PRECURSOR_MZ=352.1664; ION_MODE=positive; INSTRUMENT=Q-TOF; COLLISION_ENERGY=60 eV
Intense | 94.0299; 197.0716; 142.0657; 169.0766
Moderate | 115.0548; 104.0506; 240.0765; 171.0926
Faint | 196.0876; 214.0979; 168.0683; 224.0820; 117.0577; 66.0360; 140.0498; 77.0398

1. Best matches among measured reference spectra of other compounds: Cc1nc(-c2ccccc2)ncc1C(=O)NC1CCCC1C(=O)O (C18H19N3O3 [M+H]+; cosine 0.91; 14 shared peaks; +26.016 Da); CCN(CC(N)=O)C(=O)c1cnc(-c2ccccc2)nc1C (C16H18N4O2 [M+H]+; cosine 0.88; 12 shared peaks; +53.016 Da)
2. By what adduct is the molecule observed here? [M+H]+
3. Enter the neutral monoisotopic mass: 351.1583
4. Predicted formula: C20H21N3O3
5. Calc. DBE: 12
6. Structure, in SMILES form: Cc1nc(-c2ccccc2)ncc1C(=O)NC1C2CCC(C2)C1C(=O)O
